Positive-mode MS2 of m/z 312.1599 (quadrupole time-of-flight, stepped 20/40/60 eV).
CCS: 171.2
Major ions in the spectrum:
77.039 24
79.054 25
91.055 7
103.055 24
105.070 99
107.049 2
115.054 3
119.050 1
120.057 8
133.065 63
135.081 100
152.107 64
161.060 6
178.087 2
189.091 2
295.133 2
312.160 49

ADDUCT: [M+H]+
FORMULA: C19H21NO3
SMILES: COc1cccc(CCNC(=O)C2COc3ccccc3C2)c1
